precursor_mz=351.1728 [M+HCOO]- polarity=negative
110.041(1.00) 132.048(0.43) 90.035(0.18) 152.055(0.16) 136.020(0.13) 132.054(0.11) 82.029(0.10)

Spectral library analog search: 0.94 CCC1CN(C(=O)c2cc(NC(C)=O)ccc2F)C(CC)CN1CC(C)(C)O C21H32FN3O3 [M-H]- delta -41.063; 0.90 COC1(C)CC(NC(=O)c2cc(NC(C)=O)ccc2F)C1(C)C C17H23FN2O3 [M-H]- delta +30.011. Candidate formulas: C17H23FN2O2 (+0.8 ppm), C10H23FN8S (-1.5 ppm), C20H22N2O (+4.5 ppm), C15H28FO3P (-4.6 ppm); 17 CHNOPSFCl formulas within 10 ppm. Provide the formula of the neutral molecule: C17H23FN2O2. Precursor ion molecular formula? C18H24FN2O4-. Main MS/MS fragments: 136.020 C7H3FNO-, 110.041 C6H5FN-, 90.035 C6H4N-. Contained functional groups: amide; benzene ring; aryl fluoride. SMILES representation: c1cc(F)c(C(=O)NCCCC2CCCC2)cc1NC(C)=O. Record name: N-(3-cyclopentylpropyl)-5-acetamido-2-fluorobenzamide. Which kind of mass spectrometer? Bruker timsTOF Pro 2. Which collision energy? 60 eV. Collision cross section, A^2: 185.7.
